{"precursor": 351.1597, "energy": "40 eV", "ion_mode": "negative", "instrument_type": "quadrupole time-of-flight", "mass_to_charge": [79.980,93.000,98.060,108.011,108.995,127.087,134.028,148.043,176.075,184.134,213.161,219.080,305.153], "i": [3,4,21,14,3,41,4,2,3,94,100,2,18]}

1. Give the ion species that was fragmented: [M+HCOO]-
2. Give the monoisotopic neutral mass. 306.1613
3. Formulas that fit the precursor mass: C13H26N2O4S (+0.6 ppm), C13H23F5O2 (-1.1 ppm), C16H23ClN4 (+1.2 ppm), C9H22N8O2S (+9.3 ppm); 25 CHNOPSFCl formulas within 10 ppm
4. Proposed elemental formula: C13H26N2O4S
5. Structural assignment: CCS(=O)(=O)N1CCCC(C(=O)NC(C)(C)CCO)C1
